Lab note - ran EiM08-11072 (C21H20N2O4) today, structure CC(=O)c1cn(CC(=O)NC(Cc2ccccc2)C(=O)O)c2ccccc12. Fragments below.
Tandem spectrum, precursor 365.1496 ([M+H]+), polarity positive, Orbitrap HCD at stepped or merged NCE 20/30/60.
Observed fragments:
strong (>30%): 130.0651 [C9H8N+] 277.1336 [C18H17N2O+]
medium (5-30%): 43.0178 [C2H3O+] 172.0758 [C11H10NO+] 185.0710 [C11H9N2O+] 186.0788 [C11H10N2O+] 323.1391 [C19H19N2O3+] 365.1495 [C21H21N2O4+]
